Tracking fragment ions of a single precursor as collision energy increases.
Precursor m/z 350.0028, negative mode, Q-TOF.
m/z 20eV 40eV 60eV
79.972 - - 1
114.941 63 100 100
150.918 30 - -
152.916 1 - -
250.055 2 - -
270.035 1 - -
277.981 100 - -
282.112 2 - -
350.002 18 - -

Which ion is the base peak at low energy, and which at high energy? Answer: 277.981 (C10H10Cl2NO2S-) and 114.941 (C4ClS-), respectively.
Adduct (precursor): [M-H]-. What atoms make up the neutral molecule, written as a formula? C13H15Cl2NO4S. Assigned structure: O=C(O)CCN(CC1CCCO1)C(=O)c1cc(Cl)sc1Cl.
